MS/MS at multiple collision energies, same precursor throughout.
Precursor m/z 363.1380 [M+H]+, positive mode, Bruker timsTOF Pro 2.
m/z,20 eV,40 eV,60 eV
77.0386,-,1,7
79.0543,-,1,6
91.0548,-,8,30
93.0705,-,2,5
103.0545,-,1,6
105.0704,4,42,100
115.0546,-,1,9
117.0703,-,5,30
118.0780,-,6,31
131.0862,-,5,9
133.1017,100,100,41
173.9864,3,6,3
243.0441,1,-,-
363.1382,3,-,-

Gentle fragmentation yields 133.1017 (C10H13+) as the main ion, while stronger fragmentation makes 105.0704 (C8H9+) the main ion.
fragments	133.1017 C10H13+; 118.0780 C9H10+; 117.0703 C9H9+; 105.0704 C8H9+; 91.0548 C7H7+
formula	C18H22N2O4S
smiles	O=S(N)(=O)c1cc(C(=O)N(Cc2ccc(C(C)C)cc2)C2CC2)co1
name	N-cyclopropyl-N-{[4-(propan-2-yl)phenyl]methyl}-5-sulfamoylfuran-3-carboxamide
